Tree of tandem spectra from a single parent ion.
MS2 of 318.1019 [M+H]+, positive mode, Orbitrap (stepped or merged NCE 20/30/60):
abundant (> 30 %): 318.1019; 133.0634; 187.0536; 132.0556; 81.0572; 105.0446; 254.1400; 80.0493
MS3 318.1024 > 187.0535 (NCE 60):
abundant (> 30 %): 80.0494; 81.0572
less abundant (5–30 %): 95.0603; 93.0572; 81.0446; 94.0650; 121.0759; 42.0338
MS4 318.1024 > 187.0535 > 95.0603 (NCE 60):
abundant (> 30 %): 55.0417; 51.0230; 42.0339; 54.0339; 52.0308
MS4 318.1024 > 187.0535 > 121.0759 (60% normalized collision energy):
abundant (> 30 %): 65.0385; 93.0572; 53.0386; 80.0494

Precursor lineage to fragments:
C14H16N5O2S+ -(C7H5N3)-> C7H11N2O2S+ -(C2H4O2S)-> C5H7N2+
C14H16N5O2S+ -(C7H5N3)-> C7H11N2O2S+ -(H2O2S)-> C7H9N2+
FORMULA: C14H15N5O2S
NAME: 3-cyclopropyl-N-(1H-indazol-4-yl)-1-methyl-1H-pyrazole-5-sulfonamide
SMILES: Cn1nc(C2CC2)cc1S(=O)(=O)Nc1cccc2[nH]ncc12
